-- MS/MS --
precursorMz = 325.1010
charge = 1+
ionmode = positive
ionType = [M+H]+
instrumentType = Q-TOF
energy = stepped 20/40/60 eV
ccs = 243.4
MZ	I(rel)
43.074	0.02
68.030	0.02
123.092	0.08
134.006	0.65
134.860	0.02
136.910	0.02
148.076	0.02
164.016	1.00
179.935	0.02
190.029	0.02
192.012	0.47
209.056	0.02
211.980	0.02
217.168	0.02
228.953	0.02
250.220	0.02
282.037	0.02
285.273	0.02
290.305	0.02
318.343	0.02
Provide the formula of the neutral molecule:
C18H16N2O2S
Putative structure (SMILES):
O=C(Cn1ccc2ccsc2c1=O)N1CCCc2ccccc21
